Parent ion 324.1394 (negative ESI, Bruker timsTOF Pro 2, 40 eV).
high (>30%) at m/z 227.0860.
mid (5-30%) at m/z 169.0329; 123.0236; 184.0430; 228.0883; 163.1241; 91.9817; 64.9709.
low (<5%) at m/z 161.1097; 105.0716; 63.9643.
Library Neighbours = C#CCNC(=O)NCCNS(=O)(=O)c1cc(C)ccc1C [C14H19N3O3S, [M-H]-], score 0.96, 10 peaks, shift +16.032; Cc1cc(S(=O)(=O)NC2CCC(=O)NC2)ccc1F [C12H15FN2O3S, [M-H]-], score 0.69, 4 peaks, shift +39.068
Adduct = [M-H]-
Formula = C15H23N3O3S
Precursor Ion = C15H22N3O3S-
Fragments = 227.0860 C10H15N2O2S-, 169.0329 C8H9O2S-, 123.0236 C2H7N2O2S-
Groups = sulfonamide, urea, benzene ring
Smiles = c1c(C)ccc(C)c1S(=O)(=O)NCCNC(=O)NCC1CC1
